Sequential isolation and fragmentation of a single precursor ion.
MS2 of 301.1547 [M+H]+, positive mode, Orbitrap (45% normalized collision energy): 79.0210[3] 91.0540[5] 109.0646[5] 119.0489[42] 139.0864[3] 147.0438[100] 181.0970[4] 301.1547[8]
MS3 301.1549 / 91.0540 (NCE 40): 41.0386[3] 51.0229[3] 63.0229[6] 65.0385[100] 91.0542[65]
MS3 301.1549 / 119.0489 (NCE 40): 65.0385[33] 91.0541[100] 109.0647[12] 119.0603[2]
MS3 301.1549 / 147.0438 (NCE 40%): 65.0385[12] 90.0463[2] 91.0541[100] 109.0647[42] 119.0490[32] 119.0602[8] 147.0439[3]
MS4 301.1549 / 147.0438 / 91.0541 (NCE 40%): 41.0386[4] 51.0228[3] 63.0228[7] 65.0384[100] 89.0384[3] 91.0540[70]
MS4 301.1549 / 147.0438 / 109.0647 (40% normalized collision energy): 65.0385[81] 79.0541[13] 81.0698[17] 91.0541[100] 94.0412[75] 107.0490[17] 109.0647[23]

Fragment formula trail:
C17H21N2O3+, minus C10H14N2O3 gives C7H7+
C17H21N2O3+, minus C9H14N2O2 gives C8H7O+
C17H21N2O3+, minus C8H14N2O gives C9H7O2+, minus C2O2 gives C7H7+
1. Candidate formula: C17H20N2O3
2. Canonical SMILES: O=C1CC2(CCN(C(=O)c3ccc4c(c3)COC4)CC2)CN1
